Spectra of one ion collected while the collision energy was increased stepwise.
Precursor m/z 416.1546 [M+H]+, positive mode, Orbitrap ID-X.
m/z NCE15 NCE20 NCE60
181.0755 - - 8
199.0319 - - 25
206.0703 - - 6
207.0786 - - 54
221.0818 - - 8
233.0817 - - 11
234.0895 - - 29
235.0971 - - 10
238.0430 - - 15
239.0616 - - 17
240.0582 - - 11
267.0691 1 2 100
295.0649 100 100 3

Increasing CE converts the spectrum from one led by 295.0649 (C15H11N4OS+) to one led by 267.0691 (C14H11N4S+).
- Peak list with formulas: 295.0649 C15H11N4OS+; 267.0691 C14H11N4S+; 240.0582 C13H10N3S+; 238.0430 C13H8N3S+; 199.0319 C11H7N2S+
- Predicted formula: C23H21N5OS
- What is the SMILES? Cc1cc(C)ccc1NC(=O)CSc1ccc(-c2ccc(-n3cccn3)cc2)nn1
